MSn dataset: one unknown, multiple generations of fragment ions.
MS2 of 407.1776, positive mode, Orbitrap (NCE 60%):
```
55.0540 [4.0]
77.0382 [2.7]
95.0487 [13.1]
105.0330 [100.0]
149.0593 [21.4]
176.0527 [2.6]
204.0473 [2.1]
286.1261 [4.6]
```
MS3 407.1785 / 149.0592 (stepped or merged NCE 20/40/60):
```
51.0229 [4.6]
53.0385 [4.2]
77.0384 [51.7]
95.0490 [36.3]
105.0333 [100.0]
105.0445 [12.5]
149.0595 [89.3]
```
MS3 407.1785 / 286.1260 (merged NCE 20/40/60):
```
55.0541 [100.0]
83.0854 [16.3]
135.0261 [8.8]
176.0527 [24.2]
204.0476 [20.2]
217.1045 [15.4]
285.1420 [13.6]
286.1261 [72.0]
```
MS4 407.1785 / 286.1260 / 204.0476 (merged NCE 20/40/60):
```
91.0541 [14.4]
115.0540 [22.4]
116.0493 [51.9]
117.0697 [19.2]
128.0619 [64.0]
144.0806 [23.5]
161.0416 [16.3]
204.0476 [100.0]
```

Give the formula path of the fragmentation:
C24H27N2O2S+, minus C7H7NO gives C17H20NOS+, minus C6H10 gives C11H10NOS+
- What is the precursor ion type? [M+H]+
- Formula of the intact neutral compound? C24H26N2O2S
- What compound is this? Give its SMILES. O=C(N=c1scc(-c2ccc(C3CCCCC3)cc2)n1CCO)c1ccccc1
